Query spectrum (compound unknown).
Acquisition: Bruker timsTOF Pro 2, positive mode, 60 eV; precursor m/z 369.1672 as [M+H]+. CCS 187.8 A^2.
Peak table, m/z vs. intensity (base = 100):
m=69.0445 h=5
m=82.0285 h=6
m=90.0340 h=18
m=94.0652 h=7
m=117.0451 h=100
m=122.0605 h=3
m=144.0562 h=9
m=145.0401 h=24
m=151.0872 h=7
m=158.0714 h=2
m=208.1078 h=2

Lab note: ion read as [M+H]+, so M = 369.1672 - 1.0073 = 368.1599 Da.
Mass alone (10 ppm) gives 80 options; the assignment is C18H20N6O3, error +0.6 ppm, RDBE 12.
Proposed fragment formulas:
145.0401 C8H5N2O+, loss of C10H16N4O2
144.0562 C8H6N3+, loss of C10H15N3O3
117.0451 C7H5N2+, loss of C11H16N4O3
82.0285 C4H4NO+, loss of C14H17N5O2
Fragment-to-structure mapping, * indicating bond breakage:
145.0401 *C(=O)c1cc2cccn2cn1
117.0451 *c1cc2cccn2cn1
Compound: Cn1c(N2CCC(NC(=O)c3cc4cccn4cn3)C2)cc(=O)n(C)c1=O; Formula: C18H20N6O3
